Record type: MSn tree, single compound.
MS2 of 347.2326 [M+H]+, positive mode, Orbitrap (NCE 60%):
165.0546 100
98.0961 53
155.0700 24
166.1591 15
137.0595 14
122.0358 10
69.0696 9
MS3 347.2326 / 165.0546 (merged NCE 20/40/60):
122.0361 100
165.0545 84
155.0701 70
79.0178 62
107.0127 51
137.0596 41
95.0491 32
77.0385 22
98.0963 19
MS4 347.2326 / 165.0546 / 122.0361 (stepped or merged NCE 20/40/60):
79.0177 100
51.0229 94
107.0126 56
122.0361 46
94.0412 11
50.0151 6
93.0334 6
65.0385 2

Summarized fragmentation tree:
C20H31N2O3+, minus C11H22N2 gives C9H9O3+, minus C2H3O gives C7H6O2+
FORMULA: C20H30N2O3
SMILES: COc1cc(OC)cc(C(=O)NCC2CCN(C3CCCC3)CC2)c1
